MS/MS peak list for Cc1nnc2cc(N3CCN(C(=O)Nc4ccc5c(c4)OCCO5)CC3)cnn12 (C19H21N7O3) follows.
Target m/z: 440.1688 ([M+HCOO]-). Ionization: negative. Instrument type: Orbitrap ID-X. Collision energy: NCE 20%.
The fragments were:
#Peak m/z|abundance
217.1197|100
394.1625|49
243.0988|12
174.0777|11
190.1088|10
